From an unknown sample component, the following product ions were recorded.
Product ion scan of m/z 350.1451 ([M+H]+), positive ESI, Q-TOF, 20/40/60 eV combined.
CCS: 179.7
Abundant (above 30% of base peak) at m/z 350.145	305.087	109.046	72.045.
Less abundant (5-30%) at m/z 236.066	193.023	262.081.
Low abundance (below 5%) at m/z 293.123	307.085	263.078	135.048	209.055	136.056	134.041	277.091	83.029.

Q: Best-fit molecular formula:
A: C16H20FN5OS
Q: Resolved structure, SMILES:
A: CN(C)C(=O)N1CCN(c2nnc(Cc3ccccc3F)s2)CC1
